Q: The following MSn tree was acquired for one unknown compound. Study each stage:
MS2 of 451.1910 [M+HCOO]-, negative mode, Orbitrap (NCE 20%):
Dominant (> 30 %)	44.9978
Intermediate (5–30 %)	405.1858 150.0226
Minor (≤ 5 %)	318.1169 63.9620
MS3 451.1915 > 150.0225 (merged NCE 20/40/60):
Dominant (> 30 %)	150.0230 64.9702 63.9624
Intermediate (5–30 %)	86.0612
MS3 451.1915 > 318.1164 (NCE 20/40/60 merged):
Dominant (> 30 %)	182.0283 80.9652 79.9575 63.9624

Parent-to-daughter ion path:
C22H31N2O6S- -(C18H23NO3)-> C4H8NO3S-
C22H31N2O6S- -(C5H11NO3)-> C17H20NO3S-
Formula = C21H30N2O4S
Smiles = O=C(CC1CC2CCC1C2)NCc1ccccc1CS(=O)(=O)N1CCOCC1
